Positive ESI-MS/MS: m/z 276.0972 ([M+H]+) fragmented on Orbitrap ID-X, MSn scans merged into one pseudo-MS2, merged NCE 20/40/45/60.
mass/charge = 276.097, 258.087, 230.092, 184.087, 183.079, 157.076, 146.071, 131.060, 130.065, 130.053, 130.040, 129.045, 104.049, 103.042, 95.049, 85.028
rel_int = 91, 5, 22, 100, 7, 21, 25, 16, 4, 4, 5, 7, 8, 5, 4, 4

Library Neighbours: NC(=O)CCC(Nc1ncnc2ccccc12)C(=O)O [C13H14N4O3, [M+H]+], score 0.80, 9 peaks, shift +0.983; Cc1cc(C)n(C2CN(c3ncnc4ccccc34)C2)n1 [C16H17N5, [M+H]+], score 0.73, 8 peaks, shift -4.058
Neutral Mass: 275.0906
Candidate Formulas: C9H17F3NO3P (+0.4 ppm), C8H14ClN7O2 (+0.6 ppm), C14H14FN3S (+2.5 ppm), C13H13N3O4 (-2.5 ppm), C12H16F2NO2P (+4.6 ppm); 11 CHNOPSFCl formulas within 5 ppm
Formula: C13H13N3O4
Fragments: 230.092 C12H12N3O2+; 184.087 C11H10N3+; 157.076 C10H9N2+; 146.071 C8H8N3+; 131.060 C8H7N2+
Smiles: O=C(O)CCC(Nc1ncnc2ccccc12)C(=O)O
